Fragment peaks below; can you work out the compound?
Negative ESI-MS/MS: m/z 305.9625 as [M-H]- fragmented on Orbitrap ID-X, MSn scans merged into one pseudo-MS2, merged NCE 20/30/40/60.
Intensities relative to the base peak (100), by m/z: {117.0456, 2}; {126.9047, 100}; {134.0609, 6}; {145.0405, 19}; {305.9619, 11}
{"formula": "C9H10INO3", "smiles": "NC(Cc1ccc(O)c(I)c1)C(=O)O", "name": "3-Iodo-L-tyrosine", "reported_from": "Homo sapiens"}
